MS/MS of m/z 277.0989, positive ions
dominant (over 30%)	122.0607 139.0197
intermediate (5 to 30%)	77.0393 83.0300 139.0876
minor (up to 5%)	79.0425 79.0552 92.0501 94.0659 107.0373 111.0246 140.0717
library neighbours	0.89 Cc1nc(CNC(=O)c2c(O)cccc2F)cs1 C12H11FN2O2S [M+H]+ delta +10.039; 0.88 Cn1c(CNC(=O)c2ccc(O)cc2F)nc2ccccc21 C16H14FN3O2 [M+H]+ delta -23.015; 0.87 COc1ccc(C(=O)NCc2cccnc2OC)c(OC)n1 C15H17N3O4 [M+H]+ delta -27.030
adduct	[M+H]+
candidate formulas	C14H13FN2O3 (+2.2 ppm), C11H18Cl2N4 (+2.8 ppm), C9H19F2O5P (-7.9 ppm); 37 CHNOPSFCl formulas within 10 ppm
formula	C14H13FN2O3
groups	amide, phenol, methoxy, benzene ring, pyridine, aryl fluoride
name	2-fluoro-6-hydroxy-N-[(6-methoxypyridin-2-yl)methyl]benzamide
smiles	COc1cccc(CNC(=O)c2c(O)cccc2F)n1
instrument	Bruker timsTOF Pro 2
collision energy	40 eV
ccs	159.0
